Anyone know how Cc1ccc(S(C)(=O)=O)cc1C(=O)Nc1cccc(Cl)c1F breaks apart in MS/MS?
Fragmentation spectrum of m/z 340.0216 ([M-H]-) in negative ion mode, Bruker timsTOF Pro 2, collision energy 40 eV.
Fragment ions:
63.9622 25 O2S-
78.9865 151 CH3O2S-
169.0315 21
241.0304 999
257.0253 286
304.9941 100 C14H8ClNO3S-
320.0159 70 C15H11ClNO3S-
